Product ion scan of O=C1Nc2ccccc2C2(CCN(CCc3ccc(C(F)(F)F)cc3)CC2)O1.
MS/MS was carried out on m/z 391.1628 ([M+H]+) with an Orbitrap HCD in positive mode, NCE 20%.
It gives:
strong (>30%): 391.1664 202.0840 [C10H11F3N+]
medium (5-30%): 347.1737 [C20H22F3N2+] 146.0963 [C10H12N+]
